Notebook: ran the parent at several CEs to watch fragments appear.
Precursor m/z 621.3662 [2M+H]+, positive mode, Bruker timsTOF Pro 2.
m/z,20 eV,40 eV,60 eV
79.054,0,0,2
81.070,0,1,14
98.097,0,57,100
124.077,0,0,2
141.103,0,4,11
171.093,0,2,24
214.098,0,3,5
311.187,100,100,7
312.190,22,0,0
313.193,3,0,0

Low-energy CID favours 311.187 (C18H23N4O+), whereas high-energy CID favours 98.097 (C6H12N+).
Q: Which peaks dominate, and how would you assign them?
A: 311.187 C18H23N4O+; 171.093 C11H11N2+; 141.103 C7H13N2O+; 98.097 C6H12N+; 81.070 C6H9+
Q: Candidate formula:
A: C18H22N4O
Q: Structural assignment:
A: CC(NC(=O)N1CC2CCC1C2)c1cccc(-n2cccn2)c1
